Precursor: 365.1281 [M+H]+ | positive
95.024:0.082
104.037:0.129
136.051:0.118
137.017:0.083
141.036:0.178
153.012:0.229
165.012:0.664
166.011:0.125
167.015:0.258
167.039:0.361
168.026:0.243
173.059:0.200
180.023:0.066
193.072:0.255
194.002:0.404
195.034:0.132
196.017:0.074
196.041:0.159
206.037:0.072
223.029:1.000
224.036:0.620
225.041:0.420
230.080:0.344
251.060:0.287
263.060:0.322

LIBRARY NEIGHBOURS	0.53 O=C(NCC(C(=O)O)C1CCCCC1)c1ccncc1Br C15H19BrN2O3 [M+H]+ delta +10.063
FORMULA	C16H20N4O4S
PRECURSOR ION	C16H21N4O4S+
SMILES	Cc1nc(SC2CCOC2=O)c2c(=O)n(C)c(=O)n(CC(C)C)c2n1
INSTRUMENT	Bruker timsTOF Pro 2
COLLISION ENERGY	60 eV
CCS	182.1
